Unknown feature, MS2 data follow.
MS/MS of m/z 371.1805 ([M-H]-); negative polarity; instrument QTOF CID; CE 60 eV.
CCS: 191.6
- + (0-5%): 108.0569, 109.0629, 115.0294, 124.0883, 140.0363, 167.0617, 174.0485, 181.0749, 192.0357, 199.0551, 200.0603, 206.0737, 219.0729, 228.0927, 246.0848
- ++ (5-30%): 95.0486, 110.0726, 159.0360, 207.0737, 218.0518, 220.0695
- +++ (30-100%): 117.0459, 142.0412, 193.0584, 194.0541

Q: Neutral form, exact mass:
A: 372.1874
Q: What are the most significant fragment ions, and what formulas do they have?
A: 194.0541 C9H6F2N3-, 193.0584 C10H7F2N2-, 142.0412 C8H4N3-
Q: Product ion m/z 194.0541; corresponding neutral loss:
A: C10H15N3
Q: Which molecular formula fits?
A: C19H22F2N6
Q: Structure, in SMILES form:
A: Cc1cc(N2CCCC(Nc3nc(C(F)F)nc4ccccc34)C2)n(C)n1
